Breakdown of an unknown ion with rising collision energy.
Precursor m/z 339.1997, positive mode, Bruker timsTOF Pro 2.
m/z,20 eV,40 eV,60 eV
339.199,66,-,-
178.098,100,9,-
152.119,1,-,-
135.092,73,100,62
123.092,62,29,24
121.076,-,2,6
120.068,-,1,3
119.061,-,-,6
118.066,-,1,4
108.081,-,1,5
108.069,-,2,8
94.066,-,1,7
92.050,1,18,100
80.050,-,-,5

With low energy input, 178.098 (C9H12N3O+) is the prominent product ion; with high energy input, 92.050 (C6H6N+) is.
1. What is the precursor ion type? [M+H]+
2. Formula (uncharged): C17H24F2N4O
3. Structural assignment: CN(C)c1ncccc1CNC(=O)NC1CCC2(CC1)CC2(F)F
